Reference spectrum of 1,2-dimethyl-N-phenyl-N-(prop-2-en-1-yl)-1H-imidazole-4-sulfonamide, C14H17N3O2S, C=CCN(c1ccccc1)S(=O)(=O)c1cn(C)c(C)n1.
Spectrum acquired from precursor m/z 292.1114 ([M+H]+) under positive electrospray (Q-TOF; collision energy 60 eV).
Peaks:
77.039	56	C6H5+
79.055	11	C6H7+
91.055	16	C7H7+
92.050	4	C6H6N+
104.050	34	C7H6N+
105.070	10
106.065	100	C7H8N+
115.055	27	C9H7+
117.058	52
130.065	12	C9H8N+
131.073	8	C9H9N+
132.081	92	C9H10N+
